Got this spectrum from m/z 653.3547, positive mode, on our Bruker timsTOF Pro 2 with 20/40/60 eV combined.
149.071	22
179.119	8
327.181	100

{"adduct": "[2M+H]+", "formula": "C18H22N4O2", "fragments": "327.181 C18H23N4O2+; 179.119 C10H15N2O+; 149.071 C8H9N2O+", "smiles": "O=C(c1[nH]nc2c1CCCC2)N1CCC(OCc2ccncc2)C1"}
